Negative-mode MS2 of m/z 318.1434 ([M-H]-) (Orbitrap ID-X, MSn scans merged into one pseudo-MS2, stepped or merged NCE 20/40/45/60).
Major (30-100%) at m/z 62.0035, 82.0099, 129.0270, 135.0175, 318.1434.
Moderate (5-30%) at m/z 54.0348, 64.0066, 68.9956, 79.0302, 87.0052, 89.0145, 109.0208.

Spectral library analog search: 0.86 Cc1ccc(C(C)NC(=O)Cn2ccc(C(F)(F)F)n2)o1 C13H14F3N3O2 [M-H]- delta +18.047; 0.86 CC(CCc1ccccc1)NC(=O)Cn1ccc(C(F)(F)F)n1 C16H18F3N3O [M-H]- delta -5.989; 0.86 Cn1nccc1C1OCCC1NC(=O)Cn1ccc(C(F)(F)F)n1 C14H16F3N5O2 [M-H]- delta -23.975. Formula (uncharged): C14H20F3N3O2. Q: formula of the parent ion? C14H19F3N3O2-. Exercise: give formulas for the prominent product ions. 135.0175 C4H2F3N2-; 129.0270 C5H3F2N2-; 89.0145 C5HN2-; 68.9956 CF3-; 62.0035 C4N-. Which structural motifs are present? amide; pyrazole; trifluoromethyl. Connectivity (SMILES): CC1(C)CC(NC(=O)Cn2ccc(C(F)(F)F)n2)C(C)(C)O1.
